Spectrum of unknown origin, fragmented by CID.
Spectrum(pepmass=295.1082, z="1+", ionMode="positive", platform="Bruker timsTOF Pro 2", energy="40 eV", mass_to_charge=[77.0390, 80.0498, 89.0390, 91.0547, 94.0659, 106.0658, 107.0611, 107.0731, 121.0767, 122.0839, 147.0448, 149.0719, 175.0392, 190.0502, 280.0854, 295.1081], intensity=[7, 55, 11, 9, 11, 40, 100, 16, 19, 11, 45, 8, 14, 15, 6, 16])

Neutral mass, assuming [M+H]+: 295.1082 - 1.0073 = 294.1009 Da.
Considering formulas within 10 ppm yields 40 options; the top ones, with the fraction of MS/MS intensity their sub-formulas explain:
C10H14N8OS -0.7 ppm, 100%
C17H14N2O3 +1.6 ppm, 100%
C14H15FN2O4 -2.2 ppm, 100%
Rather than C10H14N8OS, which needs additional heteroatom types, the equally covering C17H14N2O3 is selected (+1.6 ppm, RDBE 12).
With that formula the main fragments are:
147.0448 C9H7O2+, loss of C8H8N2O
121.0767 C7H9N2+, loss of C10H6O3
107.0611 C6H7N2+, loss of C11H8O3
106.0658 C7H8N+, loss of C10H7NO3
80.0498 C5H6N+, loss of C12H9NO3
Bond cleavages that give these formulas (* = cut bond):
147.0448 *c1cc(=O)c2ccccc2o1
121.0767 *NC(C)c1ccncc1
107.0611 *NC(*)c1ccncc1
106.0658 *C(C)c1ccncc1
With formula C17H14N2O3, the structure that explains the spectrum is CC(NC(=O)c1cc(=O)c2ccccc2o1)c1ccncc1.
